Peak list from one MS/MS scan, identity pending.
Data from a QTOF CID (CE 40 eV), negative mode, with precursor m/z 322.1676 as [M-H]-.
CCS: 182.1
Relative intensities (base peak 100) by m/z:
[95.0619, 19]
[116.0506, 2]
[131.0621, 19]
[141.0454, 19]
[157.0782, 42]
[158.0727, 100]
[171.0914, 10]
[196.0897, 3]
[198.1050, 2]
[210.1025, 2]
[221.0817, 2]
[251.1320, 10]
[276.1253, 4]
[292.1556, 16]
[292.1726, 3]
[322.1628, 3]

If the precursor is [M-H]-, then M = 322.1676 + 1.0073 = 323.1749 Da.
Against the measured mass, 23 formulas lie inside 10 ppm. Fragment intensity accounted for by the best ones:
C18H21N5O +0.8 ppm, 99%
C15H22FN5O2 -2.7 ppm, 98%
C16H26N3O2P -4.3 ppm, 99%
Coverage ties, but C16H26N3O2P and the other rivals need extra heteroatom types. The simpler C18H21N5O is right (+0.8 ppm; RDBE 11).
Sub-formulas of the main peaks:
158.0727 C9H8N3-, loss of C9H12N2O
157.0782 C10H9N2-, loss of C8H11N3O
141.0454 C9H5N2-, loss of C9H15N3O
131.0621 C8H7N2-, loss of C10H13N3O
95.0619 C5H7N2-, loss of C13H13N3O
The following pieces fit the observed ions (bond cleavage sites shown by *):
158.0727 *Nc1ncnc2c(C)cccc12
141.0454 *c1ncnc2c(C)cccc12
131.0621 *c1ncnc2c(*)cccc12
95.0619 *c1cnn(C)c1C
Everything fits N-[(2R,3S)-2-(1,5-dimethyl-1H-pyrazol-4-yl)oxolan-3-yl]-8-methylquinazolin-4-amine, C18H21N5O, SMILES Cc1cccc2c(NC3CCOC3c3cnn(C)c3C)ncnc12.
